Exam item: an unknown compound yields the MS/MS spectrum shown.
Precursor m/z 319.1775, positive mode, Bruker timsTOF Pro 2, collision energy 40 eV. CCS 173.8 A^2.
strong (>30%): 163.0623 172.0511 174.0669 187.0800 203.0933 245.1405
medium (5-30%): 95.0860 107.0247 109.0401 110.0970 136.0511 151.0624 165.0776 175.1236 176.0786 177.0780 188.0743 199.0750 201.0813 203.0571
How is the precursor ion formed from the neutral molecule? [M+H]+
Formula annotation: C16H22N4O3
List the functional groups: ester; aniline nitrogen; pyrrolidine; pyrimidine
Structure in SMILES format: CCOC(=O)C1(C(C)C)CCN(c2ncnc3onc(C)c23)C1
